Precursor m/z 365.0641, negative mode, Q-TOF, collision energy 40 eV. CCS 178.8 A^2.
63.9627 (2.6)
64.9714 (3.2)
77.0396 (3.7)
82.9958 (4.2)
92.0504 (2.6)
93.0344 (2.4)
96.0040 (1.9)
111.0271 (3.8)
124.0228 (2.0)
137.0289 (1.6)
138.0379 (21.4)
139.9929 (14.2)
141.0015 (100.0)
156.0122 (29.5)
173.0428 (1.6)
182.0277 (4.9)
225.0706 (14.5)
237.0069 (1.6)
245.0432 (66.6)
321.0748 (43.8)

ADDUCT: [M-H]-
FORMULA: C16H18N2O4S2
FRAGMENTS: 321.0748 C15H17N2O2S2-, 245.0432 C9H13N2O2S2-, 225.0706 C10H13N2O2S-, 182.0277 C8H8NO2S-, 156.0122 C6H6NO2S-, 141.0015 C6H5O2S-, 139.9929 C6H4O2S-, 138.0379 C7H8NS-
SMILES: O=C(O)c1ccc(S(=O)(=O)N2CCN(Cc3cccs3)CC2)cc1
